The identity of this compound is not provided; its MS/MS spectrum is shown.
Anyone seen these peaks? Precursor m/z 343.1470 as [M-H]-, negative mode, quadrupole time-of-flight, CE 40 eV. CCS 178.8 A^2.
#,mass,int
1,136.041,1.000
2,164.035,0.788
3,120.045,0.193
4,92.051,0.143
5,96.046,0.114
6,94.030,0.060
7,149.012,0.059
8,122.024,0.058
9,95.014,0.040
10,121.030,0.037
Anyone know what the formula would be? C19H21FN2O3. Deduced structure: C1(Cc2ccc(F)cc2)CCN(C(=O)Cn2c(C)cc(O)cc2=O)C1.
